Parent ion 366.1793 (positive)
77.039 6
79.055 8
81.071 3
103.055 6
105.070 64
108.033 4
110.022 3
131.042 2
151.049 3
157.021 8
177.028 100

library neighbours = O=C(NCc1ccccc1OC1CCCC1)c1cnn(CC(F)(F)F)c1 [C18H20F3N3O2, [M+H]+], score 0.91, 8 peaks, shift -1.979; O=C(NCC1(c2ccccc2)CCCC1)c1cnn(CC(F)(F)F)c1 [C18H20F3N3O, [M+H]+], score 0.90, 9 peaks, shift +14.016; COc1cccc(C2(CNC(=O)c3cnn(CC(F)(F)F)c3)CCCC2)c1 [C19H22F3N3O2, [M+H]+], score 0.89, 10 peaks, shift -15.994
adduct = [M+H]+
neutral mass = 365.1715
candidate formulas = C19H22F3N3O (+1.4 ppm), C17H19N9O (+2.1 ppm), C19H25F2N3S (-4.7 ppm), C13H27ClF3N3O3 (+7.4 ppm), C9H26F2N7O4P (-8.7 ppm); 57 CHNOPSFCl formulas within 10 ppm
formula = C19H22F3N3O
precursor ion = C19H23F3N3O+
smiles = N(CC1(c2cccc(C)c2)CCCC1)C(=O)c1cnn(CC(F)(F)F)c1
instrument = Bruker timsTOF Pro 2
collision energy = 60 eV
ccs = 183.7
